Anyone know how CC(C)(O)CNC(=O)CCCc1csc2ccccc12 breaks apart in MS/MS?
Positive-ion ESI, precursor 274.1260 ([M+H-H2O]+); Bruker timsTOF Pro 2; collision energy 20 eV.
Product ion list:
72.0809=27 [C4H10N+];126.0920=3 [C7H12NO+];147.0268=2 [C9H7S+];175.0580=8 [C11H11S+];185.0426=5 [C12H9S+];203.0533=100 [C12H11OS+];205.0510=7;274.1264=61 [C16H20NOS+]
